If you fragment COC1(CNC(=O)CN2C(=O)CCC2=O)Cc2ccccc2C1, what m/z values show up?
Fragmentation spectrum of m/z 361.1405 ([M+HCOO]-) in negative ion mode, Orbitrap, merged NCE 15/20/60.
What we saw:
  44.9978 -> I=1.00
  283.1092 -> I=0.18 C16H15N2O3-
  315.1361 -> I=0.12 C17H19N2O4-
  155.0457 -> I=0.07 C6H7N2O3-
  41.9980 -> I=0.06 CNO-
  137.0350 -> I=0.04
